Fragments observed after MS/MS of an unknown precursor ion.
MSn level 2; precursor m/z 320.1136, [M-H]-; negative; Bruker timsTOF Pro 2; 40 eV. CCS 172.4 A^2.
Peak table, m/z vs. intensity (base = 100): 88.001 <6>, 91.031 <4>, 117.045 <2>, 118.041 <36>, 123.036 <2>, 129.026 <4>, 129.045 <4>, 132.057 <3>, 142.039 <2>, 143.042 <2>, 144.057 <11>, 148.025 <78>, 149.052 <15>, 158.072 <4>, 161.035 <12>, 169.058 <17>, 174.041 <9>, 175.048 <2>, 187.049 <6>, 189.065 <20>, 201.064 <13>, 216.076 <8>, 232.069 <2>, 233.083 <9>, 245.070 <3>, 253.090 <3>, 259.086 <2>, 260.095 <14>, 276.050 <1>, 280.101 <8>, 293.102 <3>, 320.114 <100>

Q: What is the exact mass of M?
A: 321.1201
Q: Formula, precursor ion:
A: C15H13F3N5-
Q: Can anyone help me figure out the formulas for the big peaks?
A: 260.095 C15H10N5-; 201.064 C9H8F3N2-; 189.065 C8H8F3N2-; 169.058 C8H7F2N2-; 161.035 C6H4F3N2-; 149.052 C8H6FN2-; 148.025 C5H3F3N2-; 118.041 C6H4N3-
Q: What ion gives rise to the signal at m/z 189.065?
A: C8H8F3N2-
Q: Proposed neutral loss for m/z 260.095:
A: F3H3
Q: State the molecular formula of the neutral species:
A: C15H14F3N5
Q: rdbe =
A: 10
Q: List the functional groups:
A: nitrile, pyridine, piperidine, imidazole, trifluoromethyl
Q: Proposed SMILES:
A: N#Cc1ccnc(N2CCCC(c3ncc(C(F)(F)F)[nH]3)C2)c1
